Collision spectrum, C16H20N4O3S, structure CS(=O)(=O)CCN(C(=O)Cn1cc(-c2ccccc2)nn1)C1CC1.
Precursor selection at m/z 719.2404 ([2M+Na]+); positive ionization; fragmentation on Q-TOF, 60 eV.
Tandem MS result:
(148.0734, 100%) [C7H11NNaO+]
(371.1147, 87%) [C16H20N4NaO3S+]
(120.0426, 19%) [C5H7NNaO+]
(106.0630, 16%) [C5H9NNa+]
Ion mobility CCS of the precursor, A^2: 247.0
